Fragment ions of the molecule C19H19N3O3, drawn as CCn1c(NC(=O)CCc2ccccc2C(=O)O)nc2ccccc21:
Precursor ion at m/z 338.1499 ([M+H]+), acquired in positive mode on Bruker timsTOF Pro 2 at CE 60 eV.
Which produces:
188.0821 2 C10H10N3O+
162.1035 54 C9H12N3+
160.0515 13 C8H6N3O+
147.0798 5
135.0463 3 C8H7O2+
134.0720 100 C7H8N3+
133.0646 36 C9H9O+
131.0502 40 C9H7O+
107.0616 4
103.0553 47 C8H7+
92.0504 11
77.0394 10 C6H5+
